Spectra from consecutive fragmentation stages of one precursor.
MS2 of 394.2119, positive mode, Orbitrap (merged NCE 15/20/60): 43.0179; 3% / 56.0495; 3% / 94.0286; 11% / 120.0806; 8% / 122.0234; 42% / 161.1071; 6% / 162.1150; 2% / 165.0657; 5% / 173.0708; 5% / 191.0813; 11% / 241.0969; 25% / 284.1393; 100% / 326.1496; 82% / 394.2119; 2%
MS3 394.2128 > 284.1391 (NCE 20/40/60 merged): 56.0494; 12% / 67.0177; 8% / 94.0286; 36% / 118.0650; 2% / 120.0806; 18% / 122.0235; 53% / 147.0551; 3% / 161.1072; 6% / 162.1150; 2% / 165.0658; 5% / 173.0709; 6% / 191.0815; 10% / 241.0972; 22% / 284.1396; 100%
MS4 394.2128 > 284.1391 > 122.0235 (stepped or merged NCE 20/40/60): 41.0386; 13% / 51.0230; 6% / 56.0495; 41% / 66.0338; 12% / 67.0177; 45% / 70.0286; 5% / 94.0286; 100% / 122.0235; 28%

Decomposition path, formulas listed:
C23H28N3O3+ -(C7H10O)-> C16H18N3O2+ -(C10H14N2)-> C6H4NO2+
adduct: [M+H]+
formula: C23H27N3O3
smiles: CC(=O)c1ccc(N2CCN(C(=O)c3ccnc(OC4CCCC4)c3)CC2)cc1
